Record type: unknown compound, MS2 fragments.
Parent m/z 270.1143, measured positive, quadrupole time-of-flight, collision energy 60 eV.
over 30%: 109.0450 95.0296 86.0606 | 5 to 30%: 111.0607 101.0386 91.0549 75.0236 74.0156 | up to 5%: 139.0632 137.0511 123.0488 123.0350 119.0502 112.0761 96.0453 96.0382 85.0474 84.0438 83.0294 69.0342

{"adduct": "[M+H]+", "formula": "C13H16FNO4", "smiles": "CC(Oc1ccc(F)cc1)C(=O)NCCCC(=O)O", "name": "4-[2-(4-fluorophenoxy)propanamido]butanoic acid"}
